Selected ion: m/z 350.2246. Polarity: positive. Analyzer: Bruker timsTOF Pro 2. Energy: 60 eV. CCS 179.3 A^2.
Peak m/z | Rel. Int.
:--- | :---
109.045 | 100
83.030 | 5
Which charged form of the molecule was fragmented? [M+H]+
Top-ranked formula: C19H28FN3O2
Parent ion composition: C19H29FN3O2+
In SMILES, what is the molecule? c1ccc(CN(C(=O)NCC(C)(C)N2CCOCC2)C2CC2)c(F)c1
